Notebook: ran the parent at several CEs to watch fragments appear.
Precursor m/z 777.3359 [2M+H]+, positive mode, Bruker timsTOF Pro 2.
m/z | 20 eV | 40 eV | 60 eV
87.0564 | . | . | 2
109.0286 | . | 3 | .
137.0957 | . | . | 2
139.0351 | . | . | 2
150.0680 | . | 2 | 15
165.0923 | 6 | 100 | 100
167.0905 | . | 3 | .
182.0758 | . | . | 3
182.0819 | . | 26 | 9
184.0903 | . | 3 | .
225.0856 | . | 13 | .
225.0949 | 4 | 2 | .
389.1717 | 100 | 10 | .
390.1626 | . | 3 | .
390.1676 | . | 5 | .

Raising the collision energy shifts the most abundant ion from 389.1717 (C20H25N2O6+) to 165.0923 (C10H13O2+).
1. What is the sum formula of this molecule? C20H24N2O6
2. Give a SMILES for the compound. COc1ccc(OC)c(C(C)NC(=O)NCCOc2ccc3c(c2)OCO3)c1
